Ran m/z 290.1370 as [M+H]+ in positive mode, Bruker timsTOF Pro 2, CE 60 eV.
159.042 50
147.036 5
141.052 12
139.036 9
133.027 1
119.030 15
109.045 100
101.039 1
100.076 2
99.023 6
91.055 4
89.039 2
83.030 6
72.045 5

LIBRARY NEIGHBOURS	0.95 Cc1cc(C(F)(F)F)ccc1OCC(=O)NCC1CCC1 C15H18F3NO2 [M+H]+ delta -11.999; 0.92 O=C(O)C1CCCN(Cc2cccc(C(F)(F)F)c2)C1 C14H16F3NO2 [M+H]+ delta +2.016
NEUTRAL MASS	289.1290
CANDIDATE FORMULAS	C11H19F4NO3 (-1.3 ppm), C14H18F3NO2 (+2.6 ppm), C17H17F2NO (+6.6 ppm), C9H19N7O2S (-8.2 ppm), C11H22F3NO2S (-9.0 ppm); 24 CHNOPSFCl formulas within 10 ppm
FORMULA	C14H18F3NO2
SMILES	Cc1cc(C(F)(F)F)ccc1OCC(=O)NCC(C)C
NAME	2-[2-methyl-4-(trifluoromethyl)phenoxy]-N-(2-methylpropyl)acetamide
